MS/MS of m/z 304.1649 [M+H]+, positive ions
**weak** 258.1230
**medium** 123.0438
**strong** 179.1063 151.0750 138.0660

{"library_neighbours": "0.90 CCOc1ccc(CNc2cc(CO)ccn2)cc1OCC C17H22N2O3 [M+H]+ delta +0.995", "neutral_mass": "303.1583", "formula": "C16H21N3O3", "fragments": "179.1063 C11H15O2+, 151.0750 C9H11O2+, 138.0660 C6H8N3O+", "smiles": "CCOc1ccc(CNc2nc(=O)cc(C)[nH]2)cc1OCC", "instrument": "Orbitrap ID-X", "collision_energy": "NCE 30"}
